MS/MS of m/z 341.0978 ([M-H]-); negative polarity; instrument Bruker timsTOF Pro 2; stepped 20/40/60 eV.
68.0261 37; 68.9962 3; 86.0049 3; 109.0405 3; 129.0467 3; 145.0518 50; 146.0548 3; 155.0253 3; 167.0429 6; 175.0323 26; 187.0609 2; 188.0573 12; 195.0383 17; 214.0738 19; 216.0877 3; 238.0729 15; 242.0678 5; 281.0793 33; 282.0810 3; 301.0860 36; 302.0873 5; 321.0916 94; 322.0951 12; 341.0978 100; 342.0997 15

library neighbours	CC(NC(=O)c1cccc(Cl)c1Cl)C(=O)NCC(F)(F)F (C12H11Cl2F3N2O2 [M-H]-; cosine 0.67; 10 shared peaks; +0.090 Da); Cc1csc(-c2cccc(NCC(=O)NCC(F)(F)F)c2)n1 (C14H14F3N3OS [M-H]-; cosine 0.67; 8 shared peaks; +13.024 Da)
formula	C13H13F3N6O2
fragments	321.0916 C13H11F2N6O2-, 301.0860 C13H10FN6O2-, 281.0793 C13H9N6O2-, 145.0518 C7H5N4-, 68.0261 C2H2N3-
smiles	c1cc(C(=O)NC(C)C(=O)NCC(F)(F)F)cc(-n2cncn2)n1
name	2-{[2-(1H-1,2,4-triazol-1-yl)pyridin-4-yl]formamido}-N-(2,2,2-trifluoroethyl)propanamide
